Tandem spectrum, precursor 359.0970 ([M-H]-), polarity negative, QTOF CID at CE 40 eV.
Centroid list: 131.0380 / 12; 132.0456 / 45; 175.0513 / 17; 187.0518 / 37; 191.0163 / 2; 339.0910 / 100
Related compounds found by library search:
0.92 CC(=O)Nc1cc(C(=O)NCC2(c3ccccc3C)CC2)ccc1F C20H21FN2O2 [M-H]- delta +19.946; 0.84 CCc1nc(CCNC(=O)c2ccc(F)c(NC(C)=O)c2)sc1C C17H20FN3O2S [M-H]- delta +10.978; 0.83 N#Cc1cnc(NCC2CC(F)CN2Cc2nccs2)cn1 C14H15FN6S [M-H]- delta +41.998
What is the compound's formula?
C19H18ClFN2O2
What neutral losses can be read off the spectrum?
FH (hydrogen fluoride) to 339.0910
Give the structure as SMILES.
CC(=O)Nc1cc(C(=O)NCC2(c3cccc(Cl)c3)CC2)ccc1F
